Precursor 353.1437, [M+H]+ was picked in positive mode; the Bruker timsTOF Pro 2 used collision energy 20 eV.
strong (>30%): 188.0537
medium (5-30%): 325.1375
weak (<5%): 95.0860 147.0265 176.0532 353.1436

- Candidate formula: C19H20N4OS
- Which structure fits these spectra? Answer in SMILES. C#CCCC1(CCC(=O)NCc2cccc(-c3csc(C)n3)c2)N=N1
